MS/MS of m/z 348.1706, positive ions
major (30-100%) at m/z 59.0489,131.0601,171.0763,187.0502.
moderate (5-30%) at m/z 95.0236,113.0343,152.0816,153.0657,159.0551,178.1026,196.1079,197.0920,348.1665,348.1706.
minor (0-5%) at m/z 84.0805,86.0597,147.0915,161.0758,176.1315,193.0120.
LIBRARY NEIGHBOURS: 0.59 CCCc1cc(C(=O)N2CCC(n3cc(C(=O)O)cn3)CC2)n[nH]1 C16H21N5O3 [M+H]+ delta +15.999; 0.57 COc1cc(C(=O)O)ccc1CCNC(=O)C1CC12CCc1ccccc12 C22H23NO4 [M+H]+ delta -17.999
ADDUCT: [M+H]+
NEUTRAL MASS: 347.1645
FORMULA: C18H22FN3O3
PRECURSOR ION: C18H23FN3O3+
FRAGMENTS: 187.0502 C10H7N2O2+; 178.1026 C11H13FN+; 59.0489 C3H7O+
RDBE: 9
SMILES: COCCn1ccc(C(=O)N2CCOC(c3cccc(F)c3)C2C)n1
INSTRUMENT: Orbitrap ID-X
COLLISION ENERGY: stepped or merged NCE 20/30/60
